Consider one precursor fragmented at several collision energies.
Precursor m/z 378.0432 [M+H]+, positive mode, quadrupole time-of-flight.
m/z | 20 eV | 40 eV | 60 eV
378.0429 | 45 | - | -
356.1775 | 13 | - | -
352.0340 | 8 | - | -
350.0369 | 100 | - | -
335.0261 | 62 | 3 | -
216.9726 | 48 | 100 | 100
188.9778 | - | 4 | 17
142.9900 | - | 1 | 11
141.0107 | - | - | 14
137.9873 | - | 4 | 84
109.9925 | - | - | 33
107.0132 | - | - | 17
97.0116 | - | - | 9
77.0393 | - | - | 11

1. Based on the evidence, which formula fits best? C15H12ClN5O3S
2. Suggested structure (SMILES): CS(=O)(=O)c1ccc(Cl)c(C(=O)Nc2cccc(-c3nnn[nH]3)c2)c1
